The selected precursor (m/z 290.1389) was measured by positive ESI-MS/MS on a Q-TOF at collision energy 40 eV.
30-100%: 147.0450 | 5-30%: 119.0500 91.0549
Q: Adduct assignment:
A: [M+H]+
Q: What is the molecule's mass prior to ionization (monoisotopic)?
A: 289.1314
Q: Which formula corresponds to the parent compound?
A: C16H19NO4
Q: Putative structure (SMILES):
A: CC(CN(C(=O)c1ccc2c(c1)CCO2)C1CC1)C(=O)O
